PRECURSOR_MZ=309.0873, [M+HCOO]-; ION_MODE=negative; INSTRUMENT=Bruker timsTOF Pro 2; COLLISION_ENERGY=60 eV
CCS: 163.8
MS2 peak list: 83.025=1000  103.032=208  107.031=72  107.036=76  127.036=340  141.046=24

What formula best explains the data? C11H12F4N2O. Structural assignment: C(F)(F)CNC(=O)NCCc1ccc(F)c(F)c1.
